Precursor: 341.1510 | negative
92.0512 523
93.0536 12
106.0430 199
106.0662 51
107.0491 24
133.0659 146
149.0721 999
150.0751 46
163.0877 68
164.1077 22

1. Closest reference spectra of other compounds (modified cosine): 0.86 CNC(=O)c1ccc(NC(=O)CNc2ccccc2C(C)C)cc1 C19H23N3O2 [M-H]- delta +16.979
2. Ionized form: [M-H]-
3. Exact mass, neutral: 342.1580
4. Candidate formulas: C19H22N2O4 (+0.9 ppm), C16H23FN2O5 (-2.4 ppm), C15H29F2O2PS (-3.3 ppm), C12H27FN4O2S2 (+6.8 ppm), C16H32Cl2OS (+9.3 ppm); 57 CHNOPSFCl formulas within 10 ppm
5. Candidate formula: C19H22N2O4
6. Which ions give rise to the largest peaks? 163.0877 C9H11N2O-, 149.0721 C8H9N2O-, 133.0659 C9H9O-, 106.0662 C7H8N-, 106.0430 C7H6O-, 92.0512 C6H6N-
7. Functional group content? carboxylic acid, amide, methoxy, benzene ring, pyridine
8. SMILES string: c1(OC)ccccc1CC(C)N(C)C(=O)c1ccc(C(=O)O)c(C)n1
9. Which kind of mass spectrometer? Bruker timsTOF Pro 2
10. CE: 40 eV
11. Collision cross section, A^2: 179.9
